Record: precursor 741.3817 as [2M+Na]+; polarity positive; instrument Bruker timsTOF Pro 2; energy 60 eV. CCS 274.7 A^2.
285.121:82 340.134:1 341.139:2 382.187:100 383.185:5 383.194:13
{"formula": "C18H25N5O3", "fragments": "285.121 C14H18N2NaO3+", "smiles": "CC(C)Oc1ccc(C(=O)N2CCCC(O)(Cc3nncn3C)C2)cn1"}
